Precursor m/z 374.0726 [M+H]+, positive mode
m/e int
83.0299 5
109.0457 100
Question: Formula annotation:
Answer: C16H12FN5O3S
Question: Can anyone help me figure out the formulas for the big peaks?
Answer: 109.0457 C7H6F+
Question: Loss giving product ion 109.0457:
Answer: C9H7N5O3S
Question: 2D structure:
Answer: O=C(NCc1ccccc1F)c1nc2n(n1)-c1ccccc1S(=O)(=O)N2
Question: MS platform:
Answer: Bruker timsTOF Pro 2
Question: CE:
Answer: 40 eV
Question: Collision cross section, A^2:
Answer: 185.5
